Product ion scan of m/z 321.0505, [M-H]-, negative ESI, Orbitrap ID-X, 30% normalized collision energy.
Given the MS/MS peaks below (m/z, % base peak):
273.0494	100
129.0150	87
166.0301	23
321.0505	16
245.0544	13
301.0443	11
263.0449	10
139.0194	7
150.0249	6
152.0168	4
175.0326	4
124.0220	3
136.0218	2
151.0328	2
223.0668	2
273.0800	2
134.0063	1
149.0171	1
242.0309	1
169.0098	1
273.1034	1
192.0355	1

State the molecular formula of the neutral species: C15H12F2N2O2S
Which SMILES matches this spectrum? c1(F)ccc(OCC(=O)Nc2sc(C)c(C)c2C#N)c(F)c1
